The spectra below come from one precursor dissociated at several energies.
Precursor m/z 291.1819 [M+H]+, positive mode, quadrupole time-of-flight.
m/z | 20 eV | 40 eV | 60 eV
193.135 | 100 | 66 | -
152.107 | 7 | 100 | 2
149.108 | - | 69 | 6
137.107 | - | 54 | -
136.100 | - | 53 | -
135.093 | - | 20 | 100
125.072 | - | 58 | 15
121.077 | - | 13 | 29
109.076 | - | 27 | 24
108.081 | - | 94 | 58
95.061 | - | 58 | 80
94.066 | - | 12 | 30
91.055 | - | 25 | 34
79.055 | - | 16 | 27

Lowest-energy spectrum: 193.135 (C11H17N2O+) on top. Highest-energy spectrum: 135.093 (C8H11N2+) on top.
Formula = C15H22N4O2
Smiles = CC(NCc1ccon1)c1cc(C2CCOCC2)nn1C
